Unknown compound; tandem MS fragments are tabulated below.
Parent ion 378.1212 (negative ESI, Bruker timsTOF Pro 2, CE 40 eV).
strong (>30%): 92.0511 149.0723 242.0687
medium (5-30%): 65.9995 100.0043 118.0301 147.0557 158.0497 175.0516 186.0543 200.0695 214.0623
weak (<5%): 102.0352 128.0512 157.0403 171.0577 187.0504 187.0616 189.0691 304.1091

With [M-H]- as the ion type, we get M = 378.1212 + 1.0073 = 379.1285.
Mass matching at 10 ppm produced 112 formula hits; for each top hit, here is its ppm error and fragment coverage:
C19H17N5O4 +1.1 ppm, 100%
C16H18FN5O5 -1.9 ppm, 100%
C17H22N3O5P -3.2 ppm, 100%
C14H18ClN9O2 +3.4 ppm, 100%
Tie-break: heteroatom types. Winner C19H17N5O4 (+1.1 ppm, RDBE 14); runner-up C16H18FN5O5 needs more element kinds.
Annotated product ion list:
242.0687 C11H8N5O2-, loss of C8H8O2
214.0623 C11H8N3O2-, loss of C8H8N2O2
175.0516 C9H7N2O2-, loss of C10H9N3O2
149.0723 C8H9N2O-, loss of C11H7N3O3
147.0557 C8H7N2O-, loss of C11H9N3O3
118.0301 C7H4NO-, loss of C12H12N4O3
100.0043 C3H2NO3-, loss of C16H14N4O
92.0511 C6H6N-, loss of C13H10N4O4
65.9995 C3NO-, loss of C16H16N4O3
Fragment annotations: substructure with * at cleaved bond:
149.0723 *CNC(=O)c1ccc(N*)cc1
147.0557 *CNC(=O)c1ccc(N*)cc1
100.0043 *C(=O)NCC(=O)O
92.0511 *Nc1ccc(*)cc1
Verdict: O=C(O)CNC(=O)c1ccc(NC(=O)c2cn(Cc3ccccc3)nn2)cc1 (formula C19H17N5O4).
